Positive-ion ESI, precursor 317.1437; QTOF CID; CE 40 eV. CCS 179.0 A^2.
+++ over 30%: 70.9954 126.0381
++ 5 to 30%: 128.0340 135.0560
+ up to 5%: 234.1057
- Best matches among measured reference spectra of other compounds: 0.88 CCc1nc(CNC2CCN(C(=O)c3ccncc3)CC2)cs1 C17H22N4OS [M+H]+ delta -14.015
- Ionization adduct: [M+H]+
- State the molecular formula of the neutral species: C16H20N4OS
- Top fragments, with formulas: 234.1057 C12H16N3S+, 135.0560 C7H7N2O+, 126.0381 C6H8NS+
- SMILES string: C=CCNC(=O)c1ccc(N(C)Cc2csc(CC)n2)nc1
